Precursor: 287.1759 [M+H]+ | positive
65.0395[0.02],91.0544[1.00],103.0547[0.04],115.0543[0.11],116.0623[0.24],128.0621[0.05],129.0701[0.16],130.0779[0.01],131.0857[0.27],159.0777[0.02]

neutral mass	286.1681
formula	C17H22N2O2
precursor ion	C17H23N2O2+
fragments	131.0857 C10H11+; 129.0701 C10H9+; 116.0623 C9H8+; 115.0543 C9H7+; 91.0544 C7H7+
diagnostic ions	91.0544 = benzyl/tropylium
smiles	CC1(CNC(=O)c2cccc3c2CCCC3)CCC(=O)N1
instrument	Bruker timsTOF Pro 2
collision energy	60 eV
ccs	174.7
